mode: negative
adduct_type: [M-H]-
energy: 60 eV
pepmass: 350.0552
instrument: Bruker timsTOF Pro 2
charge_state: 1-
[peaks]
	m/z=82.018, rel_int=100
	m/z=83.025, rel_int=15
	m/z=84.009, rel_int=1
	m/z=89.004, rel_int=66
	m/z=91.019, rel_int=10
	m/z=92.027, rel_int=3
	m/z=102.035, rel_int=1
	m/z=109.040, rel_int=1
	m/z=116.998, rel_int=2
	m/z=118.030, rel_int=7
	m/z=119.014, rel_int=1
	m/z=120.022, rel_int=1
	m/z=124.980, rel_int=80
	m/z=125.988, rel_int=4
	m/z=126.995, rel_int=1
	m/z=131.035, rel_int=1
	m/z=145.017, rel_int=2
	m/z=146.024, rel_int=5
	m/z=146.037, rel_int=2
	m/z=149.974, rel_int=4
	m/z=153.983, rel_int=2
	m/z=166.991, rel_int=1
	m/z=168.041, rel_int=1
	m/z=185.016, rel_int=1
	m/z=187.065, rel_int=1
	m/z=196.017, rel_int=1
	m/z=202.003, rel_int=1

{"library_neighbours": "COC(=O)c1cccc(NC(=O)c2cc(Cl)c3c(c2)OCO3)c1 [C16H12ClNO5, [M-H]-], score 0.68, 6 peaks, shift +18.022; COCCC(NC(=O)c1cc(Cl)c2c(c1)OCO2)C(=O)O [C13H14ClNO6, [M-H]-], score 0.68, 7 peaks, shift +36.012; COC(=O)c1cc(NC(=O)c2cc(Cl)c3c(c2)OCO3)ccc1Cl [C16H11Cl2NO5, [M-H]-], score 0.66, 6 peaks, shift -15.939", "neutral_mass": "351.0622", "formula": "C15H14ClN3O5", "fragments": "124.980 C6H2ClO-, 89.004 C6HO-, 83.025 C3H3N2O-", "smiles": "O=C(NC1COCC1Oc1cn[nH]c1)c1cc(Cl)c2c(c1)OCO2"}
